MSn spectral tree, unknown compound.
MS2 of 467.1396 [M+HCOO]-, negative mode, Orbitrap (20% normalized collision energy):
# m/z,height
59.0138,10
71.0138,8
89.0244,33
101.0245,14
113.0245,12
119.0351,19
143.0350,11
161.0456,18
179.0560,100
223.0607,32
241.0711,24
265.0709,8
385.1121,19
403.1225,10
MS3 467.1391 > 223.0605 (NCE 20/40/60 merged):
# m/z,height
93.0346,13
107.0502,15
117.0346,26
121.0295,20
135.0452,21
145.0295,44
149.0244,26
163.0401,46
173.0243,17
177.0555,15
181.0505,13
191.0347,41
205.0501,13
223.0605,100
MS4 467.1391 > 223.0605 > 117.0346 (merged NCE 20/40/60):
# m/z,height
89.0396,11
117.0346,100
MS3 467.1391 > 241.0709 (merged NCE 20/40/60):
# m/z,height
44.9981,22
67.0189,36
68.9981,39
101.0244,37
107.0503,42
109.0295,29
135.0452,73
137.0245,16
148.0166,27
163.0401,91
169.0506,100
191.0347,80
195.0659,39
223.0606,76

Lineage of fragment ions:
C18H27O14- -(C7H16O9)-> C11H11O5- -(C3H6O4)-> C8H5O-
C18H27O14- -(C7H14O8)-> C11H13O6-
FORMULA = C17H26O12
NP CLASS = Terpenoids; Monoterpenoids; Iridoids monoterpenoids
SMILES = COC(=O)C1=COC(OC2OC(CO)C(O)C(O)C2O)C2C1(O)CC(O)C2(C)O
NAME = Lamiide
